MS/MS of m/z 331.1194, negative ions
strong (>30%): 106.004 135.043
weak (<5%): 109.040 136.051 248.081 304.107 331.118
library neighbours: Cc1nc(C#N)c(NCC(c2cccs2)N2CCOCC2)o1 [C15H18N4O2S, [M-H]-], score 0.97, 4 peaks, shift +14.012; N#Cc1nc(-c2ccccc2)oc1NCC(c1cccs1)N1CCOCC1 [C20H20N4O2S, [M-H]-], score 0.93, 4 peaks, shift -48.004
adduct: [M-H]-
neutral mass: 332.1273
candidate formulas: C19H24OS2 (-0.5 ppm), C11H17F5N4O2 (-1.5 ppm), C19H16N4O2 (-2.0 ppm), C14H16F4N4O (+2.0 ppm), C16H25FO2S2 (-4.0 ppm); 34 CHNOPSFCl formulas within 5 ppm
formula: C19H16N4O2
precursor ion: C19H15N4O2-
smiles: CCc1nc(C#N)c(NN=Cc2cccc(Oc3ccccc3)c2)o1
instrument: Orbitrap ID-X
collision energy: merged NCE 15/20/60
